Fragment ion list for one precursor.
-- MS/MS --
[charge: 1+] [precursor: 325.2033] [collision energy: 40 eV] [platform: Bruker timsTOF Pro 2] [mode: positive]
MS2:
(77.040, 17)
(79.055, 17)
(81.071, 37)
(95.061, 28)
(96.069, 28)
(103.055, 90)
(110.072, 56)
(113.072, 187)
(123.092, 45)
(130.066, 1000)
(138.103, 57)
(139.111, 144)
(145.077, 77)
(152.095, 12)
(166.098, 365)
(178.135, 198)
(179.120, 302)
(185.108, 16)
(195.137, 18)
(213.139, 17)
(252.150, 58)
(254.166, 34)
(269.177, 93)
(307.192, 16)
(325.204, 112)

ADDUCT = [M+H]+
FORMULA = C19H24N4O
SMILES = CCc1nnc(CC2CCC(NCc3ccc(C#N)c(C)c3)C2)o1
